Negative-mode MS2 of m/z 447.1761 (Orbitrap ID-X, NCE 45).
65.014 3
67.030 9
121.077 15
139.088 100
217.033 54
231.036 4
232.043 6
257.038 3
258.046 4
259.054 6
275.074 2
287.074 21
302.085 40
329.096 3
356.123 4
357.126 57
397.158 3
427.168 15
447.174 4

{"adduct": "[M-H]-", "formula": "C21H23F3N6O2", "fragments": "427.168 C21H21F2N6O2-, 397.158 C20H19F2N6O-, 259.054 C11H5F2N6-", "groups": "alcohol, aniline nitrogen, benzene ring, imidazole, pyrimidine, aryl fluoride", "name": "Tanzisertib", "smiles": "OC1CCC(Nc2ncc3nc(Nc4c(F)cc(F)cc4F)n(C4CCOC4)c3n2)CC1"}
